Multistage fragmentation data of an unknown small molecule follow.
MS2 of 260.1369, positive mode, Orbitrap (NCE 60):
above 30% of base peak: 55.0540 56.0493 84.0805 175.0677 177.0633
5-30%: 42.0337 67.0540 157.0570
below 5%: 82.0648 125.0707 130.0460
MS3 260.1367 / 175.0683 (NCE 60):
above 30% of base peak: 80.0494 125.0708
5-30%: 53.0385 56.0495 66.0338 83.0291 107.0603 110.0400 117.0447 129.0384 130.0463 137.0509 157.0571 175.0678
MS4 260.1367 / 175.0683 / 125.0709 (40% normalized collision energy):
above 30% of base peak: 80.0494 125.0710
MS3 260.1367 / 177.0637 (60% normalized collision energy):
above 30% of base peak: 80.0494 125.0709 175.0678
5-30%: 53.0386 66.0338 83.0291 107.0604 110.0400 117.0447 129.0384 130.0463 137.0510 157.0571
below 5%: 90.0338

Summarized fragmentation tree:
C12H17F3N3+, minus C5H9N gives C7H8F3N2+
Q: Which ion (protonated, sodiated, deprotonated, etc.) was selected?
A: [M+H]+
Q: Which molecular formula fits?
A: C12H16F3N3
Q: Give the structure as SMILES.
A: CN(c1ccnc(C(F)(F)F)c1)C1CCNCC1
